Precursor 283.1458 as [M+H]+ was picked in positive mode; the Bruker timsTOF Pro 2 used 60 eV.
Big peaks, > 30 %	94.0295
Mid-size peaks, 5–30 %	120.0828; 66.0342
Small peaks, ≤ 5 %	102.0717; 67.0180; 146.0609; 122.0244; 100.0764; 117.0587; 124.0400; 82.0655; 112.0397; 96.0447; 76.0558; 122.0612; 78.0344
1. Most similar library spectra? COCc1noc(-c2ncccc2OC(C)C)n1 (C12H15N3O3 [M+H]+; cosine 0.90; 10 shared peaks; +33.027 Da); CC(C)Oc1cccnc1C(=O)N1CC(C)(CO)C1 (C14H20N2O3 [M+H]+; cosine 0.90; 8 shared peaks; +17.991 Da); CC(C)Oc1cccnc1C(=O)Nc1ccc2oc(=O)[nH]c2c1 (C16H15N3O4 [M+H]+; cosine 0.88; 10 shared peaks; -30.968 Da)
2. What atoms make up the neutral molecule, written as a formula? C14H19FN2O3
3. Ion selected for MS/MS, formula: C14H20FN2O3+
4. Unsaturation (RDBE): 6
5. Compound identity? 2-(fluoromethyl)-4-[3-(propan-2-yloxy)pyridine-2-carbonyl]morpholine
6. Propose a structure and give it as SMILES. CC(C)Oc1cccnc1C(=O)N1CCOC(CF)C1
